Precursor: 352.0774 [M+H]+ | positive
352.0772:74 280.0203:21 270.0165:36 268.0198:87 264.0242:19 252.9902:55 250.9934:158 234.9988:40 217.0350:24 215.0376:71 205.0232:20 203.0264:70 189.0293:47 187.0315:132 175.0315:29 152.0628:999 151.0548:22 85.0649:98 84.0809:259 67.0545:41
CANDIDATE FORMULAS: C17H18ClNO3S (+1.5 ppm), C12H18FN3O4S2 (-6.1 ppm), C12H15F6NO2S (-7.5 ppm), C13H14N5O5P (-8.9 ppm); 111 CHNOPSFCl formulas within 10 ppm
FORMULA: C17H18ClNO3S
SMILES: O=S(=O)(NCC1CCCO1)c1ccc(-c2ccc(Cl)cc2)cc1
INSTRUMENT: Bruker timsTOF Pro 2
COLLISION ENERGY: stepped 20/40/60 eV
CCS: 184.3
